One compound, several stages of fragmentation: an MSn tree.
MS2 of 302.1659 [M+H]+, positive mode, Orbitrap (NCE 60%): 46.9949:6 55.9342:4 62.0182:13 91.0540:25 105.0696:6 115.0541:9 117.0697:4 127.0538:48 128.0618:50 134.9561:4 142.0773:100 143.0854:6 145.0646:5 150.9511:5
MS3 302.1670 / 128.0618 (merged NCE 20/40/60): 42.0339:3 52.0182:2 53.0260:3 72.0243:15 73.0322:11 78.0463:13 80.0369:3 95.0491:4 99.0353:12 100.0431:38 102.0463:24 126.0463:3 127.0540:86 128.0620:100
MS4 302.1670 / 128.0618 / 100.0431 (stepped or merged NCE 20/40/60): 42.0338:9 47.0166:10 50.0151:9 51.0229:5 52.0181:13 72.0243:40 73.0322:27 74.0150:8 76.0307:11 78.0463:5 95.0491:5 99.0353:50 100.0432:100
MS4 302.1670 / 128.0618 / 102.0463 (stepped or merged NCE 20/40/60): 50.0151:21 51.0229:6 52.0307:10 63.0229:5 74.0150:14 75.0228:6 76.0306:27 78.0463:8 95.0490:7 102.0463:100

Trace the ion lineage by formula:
C17H21FN3O+, minus C12H14O gives C5H7FN3+, minus CH2N gives C4H5FN2+
C17H21FN3O+, minus C12H14O gives C5H7FN3+, minus C2H2 gives C3H5FN3+
Best-fit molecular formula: C17H20FN3O
Structure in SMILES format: CCc1ncnc(NCC2(c3ccccc3)CC(O)C2)c1F
